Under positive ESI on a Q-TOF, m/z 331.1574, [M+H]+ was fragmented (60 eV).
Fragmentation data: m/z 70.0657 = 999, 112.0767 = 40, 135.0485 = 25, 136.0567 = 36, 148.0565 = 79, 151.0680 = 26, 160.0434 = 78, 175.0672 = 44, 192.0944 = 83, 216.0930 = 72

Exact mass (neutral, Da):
330.1492
Which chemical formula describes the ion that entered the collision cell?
C17H20FN4O2+
Give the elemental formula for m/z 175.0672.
C10H8FN2+
To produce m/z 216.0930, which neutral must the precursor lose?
C5H9NO2
Suggest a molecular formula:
C17H19FN4O2
Best-matching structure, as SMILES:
C(=O)(Nc1cc(C)n(-c2cccc(F)c2)n1)C1CCCN1C(C)=O
Annotated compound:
(2S)-1-acetyl-N-[1-(3-fluorophenyl)-5-methyl-1H-pyrazol-3-yl]pyrrolidine-2-carboxamide
